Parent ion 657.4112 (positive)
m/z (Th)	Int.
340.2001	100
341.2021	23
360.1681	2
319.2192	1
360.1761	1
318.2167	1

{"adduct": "[2M+Na]+", "neutral_mass": "317.2103", "formula": "C18H27N3O2", "precursor_ion": "C36H54N6NaO4+", "instrument": "Bruker timsTOF Pro 2", "collision_energy": "20 eV", "ccs": "256.7"}
